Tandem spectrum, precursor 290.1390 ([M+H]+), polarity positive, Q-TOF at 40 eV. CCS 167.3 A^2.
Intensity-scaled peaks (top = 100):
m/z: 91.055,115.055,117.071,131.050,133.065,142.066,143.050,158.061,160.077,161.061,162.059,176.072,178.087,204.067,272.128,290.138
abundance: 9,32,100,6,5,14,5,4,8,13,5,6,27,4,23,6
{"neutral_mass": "289.1314", "precursor_ion": "C16H20NO4+", "fragments": "272.128 C16H18NO3+, 178.087 C10H12NO2+, 161.061 C10H9O2+, 160.077 C10H10NO+, 142.066 C10H8N+, 117.071 C9H9+, 115.055 C9H7+, 91.055 C7H7+", "neutral_losses": "H2O (water) to 272.128", "diagnostic_ions": "91.055 = benzyl/tropylium", "formula": "C16H19NO4", "rdbe": "8", "groups": "carboxylic acid, amide, benzene ring", "smiles": "O=C(O)c1cccc2c1CCN(C(=O)C1CCOCC1)C2", "name": "2-(oxane-4-carbonyl)-1,2,3,4-tetrahydroisoquinoline-5-carboxylic acid"}
